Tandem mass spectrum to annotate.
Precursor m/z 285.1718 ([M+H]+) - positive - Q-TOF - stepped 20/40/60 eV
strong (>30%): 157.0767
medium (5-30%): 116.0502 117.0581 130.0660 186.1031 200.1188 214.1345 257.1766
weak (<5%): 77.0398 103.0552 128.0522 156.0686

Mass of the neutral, [M+H]+ basis: 285.1718 - 1.0073 = 284.1645 Da
Accurate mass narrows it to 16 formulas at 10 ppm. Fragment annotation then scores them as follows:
C16H20N4O +2.9 ppm, 99%
C8H24N6O3S +5.2 ppm, 78%
C9H17FN10 +8.3 ppm, 92%
m/z 257.1766 fits C15H21N4+ from C16H20N4O but has no sub-formula in C9H17FN10.
The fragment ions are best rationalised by C16H20N4O (delta +2.9 ppm, RDBE 9).
Fragment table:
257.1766 C15H21N4+, loss of carbon monoxide (CO)
214.1345 C13H16N3+, loss of C3H5NO
200.1188 C12H14N3+, loss of C4H7NO
186.1031 C11H12N3+, loss of C5H9NO
157.0767 C10H9N2+, loss of C6H12N2O
77.0398 C6H5+, loss of C10H16N4O; phenyl
Here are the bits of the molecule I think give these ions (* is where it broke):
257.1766 *NCCCN(Cc1ccn(-c2ccccc2)n1)C(*)C
186.1031 *CN(*)Cc1ccn(-c2ccccc2)n1
157.0767 *Cc1ccn(-c2ccccc2)n1
77.0398 *c1ccccc1
Identified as C1(=O)NCCCN(Cc2ccn(-c3ccccc3)n2)C1C (molecular formula C16H20N4O).
Record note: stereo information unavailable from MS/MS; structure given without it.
